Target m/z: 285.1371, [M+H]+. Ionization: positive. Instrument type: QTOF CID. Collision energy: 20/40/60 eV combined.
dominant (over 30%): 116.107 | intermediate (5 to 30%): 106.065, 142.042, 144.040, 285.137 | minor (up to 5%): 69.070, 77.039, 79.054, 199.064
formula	C14H21ClN2O2
name	N-(2-chloro-6-methylphenyl)-2-{[(2S)-1-hydroxy-3-methylbutan-2-yl]amino}acetamide
smiles	Cc1cccc(Cl)c1NC(=O)CNC(CO)C(C)C
